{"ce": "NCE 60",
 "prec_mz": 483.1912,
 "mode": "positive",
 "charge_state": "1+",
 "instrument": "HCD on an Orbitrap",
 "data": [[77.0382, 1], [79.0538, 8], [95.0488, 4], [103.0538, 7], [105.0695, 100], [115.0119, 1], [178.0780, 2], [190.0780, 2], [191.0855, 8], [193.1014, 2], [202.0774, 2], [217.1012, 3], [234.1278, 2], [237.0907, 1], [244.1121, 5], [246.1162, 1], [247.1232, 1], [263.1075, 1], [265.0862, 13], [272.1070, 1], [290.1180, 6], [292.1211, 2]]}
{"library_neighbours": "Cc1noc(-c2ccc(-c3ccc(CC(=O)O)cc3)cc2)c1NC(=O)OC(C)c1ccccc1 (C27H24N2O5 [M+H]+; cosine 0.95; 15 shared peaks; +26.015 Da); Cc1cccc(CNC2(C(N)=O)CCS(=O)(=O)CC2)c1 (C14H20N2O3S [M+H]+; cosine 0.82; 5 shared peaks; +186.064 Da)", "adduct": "[M+H]+", "formula": "C29H26N2O5", "groups": "carboxylic acid, carbamate, benzene ring", "smiles": "Cc1noc(-c2ccc(-c3ccc(C4(C(=O)O)CC4)cc3)cc2)c1NC(=O)OC(C)c1ccccc1"}
